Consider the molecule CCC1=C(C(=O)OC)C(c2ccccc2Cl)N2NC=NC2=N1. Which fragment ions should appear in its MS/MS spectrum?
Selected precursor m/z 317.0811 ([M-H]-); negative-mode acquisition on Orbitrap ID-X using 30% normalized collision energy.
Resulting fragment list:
LARGE (over 30%)	205.0721 [C9H9N4O2-]
MEDIUM (5 to 30%)	317.0800 [C15H14ClN4O2-] 287.0694 [C14H12ClN4O-] 285.0538 [C14H10ClN4O-] 177.0771 [C8H9N4O-] 161.0824 [C8H9N4-] 147.0668 [C7H7N4-]
SMALL (up to 5%)	249.0770 [C14H9N4O-] 83.0357 [C2H3N4-]
